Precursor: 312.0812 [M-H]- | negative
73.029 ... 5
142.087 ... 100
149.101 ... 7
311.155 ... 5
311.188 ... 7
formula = C15H17ClFNO3
groups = carboxylic acid, amide, benzene ring, aryl fluoride, aryl chloride
smiles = CC(CN(C(=O)Cc1c(F)cccc1Cl)C1CC1)C(=O)O
instrument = Bruker timsTOF Pro 2
collision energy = 20/40/60 eV combined
ccs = 183.8
